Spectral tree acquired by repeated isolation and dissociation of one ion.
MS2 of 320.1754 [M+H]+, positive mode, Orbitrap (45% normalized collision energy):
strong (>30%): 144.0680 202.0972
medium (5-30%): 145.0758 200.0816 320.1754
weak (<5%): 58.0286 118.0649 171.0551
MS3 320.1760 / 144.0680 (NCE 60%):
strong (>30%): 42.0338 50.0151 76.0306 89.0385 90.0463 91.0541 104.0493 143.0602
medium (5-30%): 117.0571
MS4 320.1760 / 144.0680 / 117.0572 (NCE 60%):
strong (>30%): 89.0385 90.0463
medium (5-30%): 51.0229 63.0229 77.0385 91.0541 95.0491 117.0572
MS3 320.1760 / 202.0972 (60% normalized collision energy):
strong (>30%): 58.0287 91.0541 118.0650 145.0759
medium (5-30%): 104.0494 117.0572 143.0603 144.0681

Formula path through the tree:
C20H22N3O+, minus C11H14NO gives C9H8N2+, minus CHN gives C8H7N+
C20H22N3O+, minus C9H10 gives C11H12N3O+
From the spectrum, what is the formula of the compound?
C20H21N3O
SMILES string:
Cc1ccc(C(C)N(C)C(=O)c2ccc(-n3ccnc3)cc2)cc1
